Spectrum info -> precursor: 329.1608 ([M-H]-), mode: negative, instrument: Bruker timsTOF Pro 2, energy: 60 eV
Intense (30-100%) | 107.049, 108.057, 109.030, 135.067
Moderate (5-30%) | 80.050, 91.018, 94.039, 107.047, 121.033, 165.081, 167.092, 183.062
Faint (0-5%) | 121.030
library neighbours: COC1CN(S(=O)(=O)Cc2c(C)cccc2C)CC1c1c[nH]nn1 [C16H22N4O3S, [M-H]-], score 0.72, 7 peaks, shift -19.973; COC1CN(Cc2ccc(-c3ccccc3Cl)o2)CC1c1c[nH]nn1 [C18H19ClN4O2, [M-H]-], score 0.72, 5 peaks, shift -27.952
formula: C17H22N4O3
fragments: 167.092 C7H11N4O-; 135.067 C6H7N4-; 109.030 C6H5O2-; 108.057 C5H6N3-; 107.049 C7H7O-; 91.018 C6H3O-; 80.050 C5H6N-
rdbe: 9
smiles: COC1CN(Cc2cccc3c2OCCCO3)CC1c1c[nH]nn1
